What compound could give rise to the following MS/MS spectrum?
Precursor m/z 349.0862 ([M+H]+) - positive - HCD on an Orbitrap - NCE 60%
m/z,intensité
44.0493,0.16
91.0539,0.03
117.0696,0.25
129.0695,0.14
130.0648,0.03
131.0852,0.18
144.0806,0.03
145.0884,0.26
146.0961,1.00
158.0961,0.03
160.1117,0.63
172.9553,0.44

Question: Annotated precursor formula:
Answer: C18H19Cl2N2O+
Question: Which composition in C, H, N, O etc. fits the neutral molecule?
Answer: C18H18Cl2N2O
Question: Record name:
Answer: BPR1M97
Question: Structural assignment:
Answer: CN1CCc2ccccc2C1CNC(=O)c1ccc(Cl)c(Cl)c1
